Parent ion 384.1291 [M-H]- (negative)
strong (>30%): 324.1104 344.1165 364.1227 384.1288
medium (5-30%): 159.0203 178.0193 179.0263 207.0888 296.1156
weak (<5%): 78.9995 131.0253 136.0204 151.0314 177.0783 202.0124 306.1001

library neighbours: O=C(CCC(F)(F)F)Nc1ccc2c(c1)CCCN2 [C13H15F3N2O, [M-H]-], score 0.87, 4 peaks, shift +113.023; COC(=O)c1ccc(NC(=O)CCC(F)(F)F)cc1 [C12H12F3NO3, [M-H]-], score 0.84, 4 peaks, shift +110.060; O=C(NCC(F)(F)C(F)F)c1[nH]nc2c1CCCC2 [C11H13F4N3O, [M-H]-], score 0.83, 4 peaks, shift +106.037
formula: C16H18F3N5O3
smiles: COCc1nc2n(n1)CC(NC(=O)c1cccnc1OCC(F)(F)F)CC2
instrument: Bruker timsTOF Pro 2
collision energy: 20 eV
ccs: 200.4
